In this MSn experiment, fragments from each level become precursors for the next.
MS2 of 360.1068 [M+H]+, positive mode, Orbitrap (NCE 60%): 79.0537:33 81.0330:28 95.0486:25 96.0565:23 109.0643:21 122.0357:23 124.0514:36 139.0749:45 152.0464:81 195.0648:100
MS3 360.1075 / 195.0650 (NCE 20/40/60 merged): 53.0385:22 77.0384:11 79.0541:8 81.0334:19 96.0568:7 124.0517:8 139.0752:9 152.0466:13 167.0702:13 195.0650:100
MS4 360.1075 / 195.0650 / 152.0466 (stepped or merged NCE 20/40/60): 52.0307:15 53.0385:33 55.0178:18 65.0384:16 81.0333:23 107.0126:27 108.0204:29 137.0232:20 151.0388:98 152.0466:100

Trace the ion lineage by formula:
C18H18NO7+, minus C8H7NO3 gives C10H11O4+, minus C2H3O gives C8H8O3+
What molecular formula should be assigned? C18H17NO7
Structure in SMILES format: COc1cc(C(=O)OCc2cc(-c3ccco3)on2)cc(OC)c1OC
